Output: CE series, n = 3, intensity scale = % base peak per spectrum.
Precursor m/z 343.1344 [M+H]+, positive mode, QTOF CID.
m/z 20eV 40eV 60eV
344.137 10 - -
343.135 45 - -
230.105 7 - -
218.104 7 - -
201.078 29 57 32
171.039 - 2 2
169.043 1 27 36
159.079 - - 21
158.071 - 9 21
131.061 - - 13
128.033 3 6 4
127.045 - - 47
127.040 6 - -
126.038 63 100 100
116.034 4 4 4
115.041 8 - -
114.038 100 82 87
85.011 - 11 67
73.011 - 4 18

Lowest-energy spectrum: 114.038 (C5H8NS+) on top. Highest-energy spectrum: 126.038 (C6H8NS+) on top.
Candidate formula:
C16H18N6OS
Candidate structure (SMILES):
Cc1nc(C)c(CNC(=O)NCc2cccc(-n3cncn3)c2)s1
